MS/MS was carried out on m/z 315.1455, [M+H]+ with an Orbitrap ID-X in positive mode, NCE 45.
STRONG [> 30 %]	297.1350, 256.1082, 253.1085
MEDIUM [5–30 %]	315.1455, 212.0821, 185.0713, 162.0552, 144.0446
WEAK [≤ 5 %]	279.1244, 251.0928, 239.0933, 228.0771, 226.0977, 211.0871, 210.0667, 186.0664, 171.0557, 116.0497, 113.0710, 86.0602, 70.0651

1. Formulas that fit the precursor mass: C15H26Cl2F2 (+0.8 ppm), C16H18N4O3 (+1.1 ppm), C13H22ClF3N2O (+3.0 ppm); 19 CHNOPSFCl formulas within 5 ppm
2. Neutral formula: C16H18N4O3
3. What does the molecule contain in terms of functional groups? carboxylic acid, aniline nitrogen, benzene ring, morpholine, pyrimidine
4. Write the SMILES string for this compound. Cc1cc(Nc2ccccc2C(=O)O)nc(N2CCOCC2)n1
